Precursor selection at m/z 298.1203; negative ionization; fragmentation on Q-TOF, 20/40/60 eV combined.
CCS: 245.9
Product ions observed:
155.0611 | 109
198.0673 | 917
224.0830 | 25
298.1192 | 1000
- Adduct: [M-H]-
- What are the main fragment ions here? 198.0673 C11H8N3O-; 155.0611 C10H7N2-
- m/z 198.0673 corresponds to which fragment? C11H8N3O-
- Proposed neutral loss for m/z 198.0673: C5H8O2
- Identify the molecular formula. C16H17N3O3
- Equivalents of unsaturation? 10
- Which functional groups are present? carboxylic acid, amide, benzene ring, pyrimidine
- Tentative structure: C(C)(C(=O)O)C(C)NC(=O)c1cnc(-c2ccccc2)nc1
- Molecule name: 2-methyl-3-[(2-phenylpyrimidin-5-yl)formamido]butanoic acid
